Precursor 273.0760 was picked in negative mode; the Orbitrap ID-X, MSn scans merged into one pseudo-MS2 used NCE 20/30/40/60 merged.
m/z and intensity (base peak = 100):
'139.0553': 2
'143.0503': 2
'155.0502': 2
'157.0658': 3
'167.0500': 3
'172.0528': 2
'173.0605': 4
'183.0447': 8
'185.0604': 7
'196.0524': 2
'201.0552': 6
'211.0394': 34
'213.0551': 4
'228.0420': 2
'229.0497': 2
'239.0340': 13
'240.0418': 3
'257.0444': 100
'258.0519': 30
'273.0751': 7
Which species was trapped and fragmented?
[M-H]-
Neutral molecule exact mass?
274.0841
Deduce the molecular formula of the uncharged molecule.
C15H14O5
Which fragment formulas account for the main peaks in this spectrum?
258.0519 C14H10O5-, 257.0444 C14H9O5-, 239.0340 C14H7O4-, 213.0551 C13H9O3-, 211.0394 C13H7O3-
rdbe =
9
Biosynthetic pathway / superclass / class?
Shikimates and Phenylpropanoids / Stilbenoids / Monomeric stilbenes
Can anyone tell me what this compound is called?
(E)-4-Methoxystilbene-3,3',5,5'-tetrol
Annotated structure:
Oc1cc(O)cc(C=Cc2cc(O)c(OC)c(O)c2)c1
Family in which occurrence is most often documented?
Asparagaceae
